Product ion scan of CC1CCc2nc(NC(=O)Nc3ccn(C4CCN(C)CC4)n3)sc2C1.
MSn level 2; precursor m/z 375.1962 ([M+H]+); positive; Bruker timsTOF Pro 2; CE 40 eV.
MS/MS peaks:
strong (>30%): 98.097 207.124
medium (5-30%): 169.079
weak (<5%): 70.065 169.084 195.058
